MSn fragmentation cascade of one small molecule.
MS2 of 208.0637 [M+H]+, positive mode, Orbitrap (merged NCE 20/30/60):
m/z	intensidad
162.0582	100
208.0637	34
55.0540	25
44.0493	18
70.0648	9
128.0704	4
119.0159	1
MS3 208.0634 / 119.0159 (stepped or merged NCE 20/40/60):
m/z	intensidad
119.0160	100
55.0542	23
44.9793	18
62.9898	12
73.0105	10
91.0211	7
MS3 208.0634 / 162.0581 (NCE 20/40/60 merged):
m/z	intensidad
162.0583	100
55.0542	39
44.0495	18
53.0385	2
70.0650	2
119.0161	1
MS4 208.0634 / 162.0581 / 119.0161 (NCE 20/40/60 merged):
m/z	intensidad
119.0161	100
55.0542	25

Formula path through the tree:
C7H14NO4S+, minus C3H7NO2 gives C4H7O2S+
C7H14NO4S+, minus CH2O2 gives C6H12NO2S+, minus C2H5N gives C4H7O2S+
FORMULA: C7H13NO4S
SMILES: CN(CC(=O)O)C1CCS(=O)(=O)C1
